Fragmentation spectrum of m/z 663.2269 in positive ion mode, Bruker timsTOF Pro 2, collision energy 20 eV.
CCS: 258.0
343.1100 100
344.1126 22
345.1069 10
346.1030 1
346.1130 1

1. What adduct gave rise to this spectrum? [2M+Na]+
2. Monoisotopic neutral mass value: 320.1195
3. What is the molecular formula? C16H20N2O3S
